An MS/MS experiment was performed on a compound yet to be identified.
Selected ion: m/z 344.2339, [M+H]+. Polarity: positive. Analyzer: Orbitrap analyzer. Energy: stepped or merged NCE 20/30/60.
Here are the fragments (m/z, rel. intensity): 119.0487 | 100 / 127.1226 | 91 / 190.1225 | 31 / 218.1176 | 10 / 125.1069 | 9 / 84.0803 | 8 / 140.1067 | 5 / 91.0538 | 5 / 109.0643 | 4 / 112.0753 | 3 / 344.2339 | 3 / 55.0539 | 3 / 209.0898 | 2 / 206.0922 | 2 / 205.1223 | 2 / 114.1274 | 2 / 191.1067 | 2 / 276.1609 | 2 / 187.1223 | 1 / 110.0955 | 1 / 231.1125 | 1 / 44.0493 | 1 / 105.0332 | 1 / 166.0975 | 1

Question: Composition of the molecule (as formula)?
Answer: C20H29N3O2
Question: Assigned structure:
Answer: Cc1ccc(C(=O)NC(C(=O)N2CCN3CCCC3C2)C(C)C)cc1
